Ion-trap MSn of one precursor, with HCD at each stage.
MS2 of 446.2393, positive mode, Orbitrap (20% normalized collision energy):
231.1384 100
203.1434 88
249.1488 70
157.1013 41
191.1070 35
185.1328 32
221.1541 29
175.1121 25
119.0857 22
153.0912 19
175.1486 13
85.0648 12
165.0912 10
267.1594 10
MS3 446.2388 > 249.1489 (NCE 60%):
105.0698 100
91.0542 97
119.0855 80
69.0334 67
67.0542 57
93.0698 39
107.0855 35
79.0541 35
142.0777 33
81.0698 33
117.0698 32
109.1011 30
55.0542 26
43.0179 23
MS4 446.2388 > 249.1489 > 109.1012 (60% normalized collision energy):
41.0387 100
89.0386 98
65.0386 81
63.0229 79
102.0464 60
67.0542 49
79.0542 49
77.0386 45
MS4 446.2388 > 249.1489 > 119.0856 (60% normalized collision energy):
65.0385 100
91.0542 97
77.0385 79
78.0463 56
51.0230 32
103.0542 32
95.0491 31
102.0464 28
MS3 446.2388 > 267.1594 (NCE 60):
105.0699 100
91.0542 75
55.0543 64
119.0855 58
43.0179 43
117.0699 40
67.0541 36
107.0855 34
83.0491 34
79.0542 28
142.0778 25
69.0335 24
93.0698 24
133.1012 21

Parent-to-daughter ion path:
C21H36NO9+ -(C6H15NO6)-> C15H21O3+ -(C7H8O3)-> C8H13+
C21H36NO9+ -(C6H15NO6)-> C15H21O3+ -(C6H10O3)-> C9H11+
C21H36NO9+ -(C6H13NO5)-> C15H23O4+
Adduct: [M+NH4]+
Formula: C21H32O9
Class: Prenol lipids / Terpene glycosides
Smiles: C=CC1(C)CC(O)C2C(C)C(=O)OC2C1C(C)=COC1OC(CO)C(O)C(O)C1O
